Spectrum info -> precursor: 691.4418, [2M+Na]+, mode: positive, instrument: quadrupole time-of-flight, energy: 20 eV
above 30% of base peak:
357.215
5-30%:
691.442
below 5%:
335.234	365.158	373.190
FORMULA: C19H30N2O3
FRAGMENTS: 357.215 C19H30N2NaO3+
